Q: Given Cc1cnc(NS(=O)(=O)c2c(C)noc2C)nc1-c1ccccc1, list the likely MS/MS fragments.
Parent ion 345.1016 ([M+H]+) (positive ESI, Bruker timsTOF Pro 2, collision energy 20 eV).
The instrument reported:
Tall: 248.0493 [C11H10N3O2S+], 345.1023 [C16H17N4O3S+]. Medium: 266.0599. Short: 98.0606 [C5H8NO+], 184.0872 [C11H10N3+], 185.0946, 186.1028 [C11H12N3+], 232.0544 [C11H10N3OS+].
